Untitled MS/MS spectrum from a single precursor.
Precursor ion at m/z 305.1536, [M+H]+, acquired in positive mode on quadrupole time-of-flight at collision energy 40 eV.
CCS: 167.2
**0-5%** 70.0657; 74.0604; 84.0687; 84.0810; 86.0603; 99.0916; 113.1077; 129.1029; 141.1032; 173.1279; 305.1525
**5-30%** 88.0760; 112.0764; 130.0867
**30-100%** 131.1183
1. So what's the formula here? C13H24N2O4S
2. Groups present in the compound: amide; alcohol; tertiary amine; piperazine
3. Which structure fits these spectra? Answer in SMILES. C(CO)N1CCN(C(=O)CS(=O)(=O)C2CCCC2)CC1
